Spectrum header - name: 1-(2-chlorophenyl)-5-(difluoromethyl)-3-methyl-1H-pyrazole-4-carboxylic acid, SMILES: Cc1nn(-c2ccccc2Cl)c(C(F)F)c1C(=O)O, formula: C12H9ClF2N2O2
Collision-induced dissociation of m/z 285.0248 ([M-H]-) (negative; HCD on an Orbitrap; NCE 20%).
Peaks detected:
# Big peaks [>30%]
241.0342 [C11H8ClF2N2-] / 221.0280 [C11H7ClFN2-]
# Mid-size peaks [5-30%]
285.0241 [C12H8ClF2N2O2-] / 180.0016 / 131.0421 [C5H5F2N2-] / 126.9951
# Small peaks [<5%]
50.0032
